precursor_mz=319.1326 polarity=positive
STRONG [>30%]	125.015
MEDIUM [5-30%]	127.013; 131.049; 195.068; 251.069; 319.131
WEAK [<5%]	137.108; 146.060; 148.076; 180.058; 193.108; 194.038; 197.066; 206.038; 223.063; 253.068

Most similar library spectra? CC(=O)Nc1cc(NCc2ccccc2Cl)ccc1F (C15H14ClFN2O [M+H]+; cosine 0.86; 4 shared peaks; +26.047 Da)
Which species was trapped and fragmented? [M+H]+
Computed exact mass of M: 318.1247
Formula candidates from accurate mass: C11H16F2N6O3 (+0.4 ppm), C16H19ClN4O (+1.8 ppm), C18H19FO4 (-4.4 ppm), C10H21ClF2N4O3 (-5.3 ppm), C17H14N6O (+7.6 ppm); 55 CHNOPSFCl formulas within 10 ppm
Identify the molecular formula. C16H19ClN4O
Identify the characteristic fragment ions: 125.015 = chlorobenzyl
Identify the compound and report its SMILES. c1cccc(CN(C(=O)c2n[nH]nc2C)C2CCCC2)c1Cl
Which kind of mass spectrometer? Bruker timsTOF Pro 2
Energy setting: 20 eV
Collision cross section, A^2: 172.7
